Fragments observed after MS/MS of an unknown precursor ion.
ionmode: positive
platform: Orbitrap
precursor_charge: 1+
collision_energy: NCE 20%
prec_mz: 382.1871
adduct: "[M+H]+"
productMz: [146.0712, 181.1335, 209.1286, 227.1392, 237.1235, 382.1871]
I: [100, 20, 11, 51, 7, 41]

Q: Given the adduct [M+H]+, what is the neutral mass? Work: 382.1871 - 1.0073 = 381.1798 Da.
A 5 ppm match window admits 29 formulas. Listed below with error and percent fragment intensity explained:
C20H23N5O3 -0.7 ppm, 100%
C15H24ClN9O +1.5 ppm, 100%
C17H24FN5O4 -3.7 ppm, 100%
Parsimony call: C20H23N5O3 (-0.7 ppm, RDBE 12) beats C15H24ClN9O, which covers the fragments equally but needs more heteroatom kinds.
Reading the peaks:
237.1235 C12H17N2O3+, loss of C8H7N3
209.1286 C11H17N2O2+, loss of C9H7N3O
181.1335 C10H17N2O+, loss of C10H7N3O2
146.0712 C8H8N3+, loss of C12H16N2O3
Likely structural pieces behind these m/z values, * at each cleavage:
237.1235 *C(=O)CN1C(=O)NC2(CC(C)CC(C)C2)C1=O
209.1286 *CN1C(=O)NC2(CC(C)CC(C)C2)C1=O
146.0712 *Nc1ccc2nccnc2c1
These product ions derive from CC1CC(C)CC2(C1)NC(=O)N(CC(=O)Nc1ccc3nccnc3c1)C2=O, molecular formula C20H23N5O3.
Mirror-image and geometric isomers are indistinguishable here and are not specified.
